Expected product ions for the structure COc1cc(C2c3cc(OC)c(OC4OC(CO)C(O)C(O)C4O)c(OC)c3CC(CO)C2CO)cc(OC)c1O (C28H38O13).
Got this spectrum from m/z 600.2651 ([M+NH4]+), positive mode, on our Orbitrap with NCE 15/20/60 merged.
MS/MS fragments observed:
# mz,Int.,Ion
129.070,0.04,
131.086,0.06,
157.065,0.03,C11H9O+
159.081,0.13,C11H11O+
161.096,0.03,
171.081,0.03,
187.076,0.09,C12H11O2+
189.091,0.04,C12H13O2+
204.078,0.06,C12H12O3+
231.102,0.03,C14H15O3+
249.112,1.00,C14H17O4+
267.123,0.44,C14H19O5+
